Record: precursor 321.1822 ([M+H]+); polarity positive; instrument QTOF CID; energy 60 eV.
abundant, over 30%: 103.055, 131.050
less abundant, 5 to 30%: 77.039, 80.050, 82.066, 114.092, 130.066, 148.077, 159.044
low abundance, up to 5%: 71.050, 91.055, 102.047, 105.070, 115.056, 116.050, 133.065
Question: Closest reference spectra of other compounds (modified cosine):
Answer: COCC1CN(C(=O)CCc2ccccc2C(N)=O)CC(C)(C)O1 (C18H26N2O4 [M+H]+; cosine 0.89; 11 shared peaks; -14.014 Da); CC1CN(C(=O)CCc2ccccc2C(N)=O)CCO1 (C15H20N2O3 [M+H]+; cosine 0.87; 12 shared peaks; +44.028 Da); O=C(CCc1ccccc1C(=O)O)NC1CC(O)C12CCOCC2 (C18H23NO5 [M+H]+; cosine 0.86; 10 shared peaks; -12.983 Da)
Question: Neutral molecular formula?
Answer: C17H24N2O4
Question: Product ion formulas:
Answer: 131.050 C9H7O+; 103.055 C8H7+; 77.039 C6H5+
Question: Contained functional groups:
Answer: amide, methoxy, benzene ring, pyrrolidine
Question: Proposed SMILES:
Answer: COCC1CC(OC)CN1C(=O)CCc1ccccc1C(N)=O
Question: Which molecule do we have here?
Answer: 2-{3-[(2S,4S)-4-methoxy-2-(methoxymethyl)pyrrolidin-1-yl]-3-oxopropyl}benzamide
